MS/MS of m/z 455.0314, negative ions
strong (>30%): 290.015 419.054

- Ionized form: [M+Cl]-
- Formulas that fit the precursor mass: C19H14F6O2S (+0.3 ppm), C19H15ClF2N4OS (-0.8 ppm), C16H18F2N2O5S2 (-1.2 ppm), C9H15F6N4O6P (-3.2 ppm), C26H12O6 (-3.3 ppm); 145 CHNOPSFCl formulas within 5 ppm
- MolecularFormula: C19H15ClF2N4OS
- Major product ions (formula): 419.054 C19H14ClF2N4OS-
- Which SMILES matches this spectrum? C(Sc1cc(NCc2ccc(Cl)cc2)ncn1)C(=O)Nc1cc(F)ccc1F
- Instrument: Orbitrap ID-X
- CE: NCE 20
